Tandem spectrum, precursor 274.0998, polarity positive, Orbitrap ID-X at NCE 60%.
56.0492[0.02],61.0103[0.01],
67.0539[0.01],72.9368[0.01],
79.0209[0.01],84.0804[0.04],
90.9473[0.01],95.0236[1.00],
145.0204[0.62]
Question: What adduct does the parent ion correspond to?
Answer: [M+H]+
Question: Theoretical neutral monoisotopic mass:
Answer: 273.0925
Question: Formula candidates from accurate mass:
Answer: C11H13F2N3O3 (+0.1 ppm), C9H15F4N3S (+0.9 ppm), C12H17FNO3P (-1.8 ppm), C13H17ClFNO2 (-2.4 ppm); 15 CHNOPSFCl formulas within 5 ppm
Question: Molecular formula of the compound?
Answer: C11H13F2N3O3
Question: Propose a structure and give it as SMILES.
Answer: O=C(O)C1CCCN(C(=O)c2cnn(C(F)F)c2)C1
